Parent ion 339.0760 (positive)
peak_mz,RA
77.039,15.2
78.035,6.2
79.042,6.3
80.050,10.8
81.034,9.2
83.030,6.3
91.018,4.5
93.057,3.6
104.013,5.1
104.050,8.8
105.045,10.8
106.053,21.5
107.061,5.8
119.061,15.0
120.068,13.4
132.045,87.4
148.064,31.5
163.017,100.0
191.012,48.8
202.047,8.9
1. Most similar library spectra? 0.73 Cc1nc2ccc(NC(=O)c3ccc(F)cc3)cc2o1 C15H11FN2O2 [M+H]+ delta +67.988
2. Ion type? [M+H]+
3. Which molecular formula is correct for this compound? C16H10F4N2O2
4. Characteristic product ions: 77.039 = phenyl
5. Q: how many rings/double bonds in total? 11
6. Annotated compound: 4-fluoro-N-(2-methyl-1,3-benzoxazol-6-yl)-2-(trifluoromethyl)benzamide
7. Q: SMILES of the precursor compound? Cc1nc2ccc(NC(=O)c3ccc(F)cc3C(F)(F)F)cc2o1
8. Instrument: Bruker timsTOF Pro 2
9. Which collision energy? 60 eV
10. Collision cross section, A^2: 173.9
